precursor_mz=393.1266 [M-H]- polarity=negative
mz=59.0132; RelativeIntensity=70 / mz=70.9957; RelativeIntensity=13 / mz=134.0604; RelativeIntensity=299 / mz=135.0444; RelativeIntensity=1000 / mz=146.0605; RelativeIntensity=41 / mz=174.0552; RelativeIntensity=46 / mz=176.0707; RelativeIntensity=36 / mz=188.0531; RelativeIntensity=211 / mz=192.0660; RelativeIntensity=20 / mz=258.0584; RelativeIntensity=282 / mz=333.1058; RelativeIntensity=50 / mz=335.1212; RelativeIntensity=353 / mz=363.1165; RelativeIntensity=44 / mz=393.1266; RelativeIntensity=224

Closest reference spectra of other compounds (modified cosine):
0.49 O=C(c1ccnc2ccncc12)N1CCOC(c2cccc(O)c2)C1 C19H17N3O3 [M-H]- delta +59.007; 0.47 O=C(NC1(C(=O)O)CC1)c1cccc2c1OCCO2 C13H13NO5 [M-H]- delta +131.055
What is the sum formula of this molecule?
C22H22N2O3S
Calculated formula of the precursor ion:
C22H21N2O3S-
Peak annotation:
335.1212 C20H19N2OS-, 258.0584 C14H12NO2S-, 188.0531 C11H10NS-, 135.0444 C8H7O2-, 134.0604 C8H8NO-
Translate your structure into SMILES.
CC(=O)c1ccc(OCC(=O)NCc2sc(-c3ccccc3C)nc2C)cc1
Instrument:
Orbitrap ID-X
Which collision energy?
NCE 20
